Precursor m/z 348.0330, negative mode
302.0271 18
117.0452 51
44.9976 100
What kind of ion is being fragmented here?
[M+HCOO]-
What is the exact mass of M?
303.0345
Which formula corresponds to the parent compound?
C13H10ClN5S
Q: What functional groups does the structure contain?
aniline nitrogen, benzene ring, aryl chloride
What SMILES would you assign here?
Nc1ccc(Sc2nnnn2-c2ccccc2)c(Cl)c1
Instrument:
Orbitrap ID-X
CE:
stepped or merged NCE 15/20/60
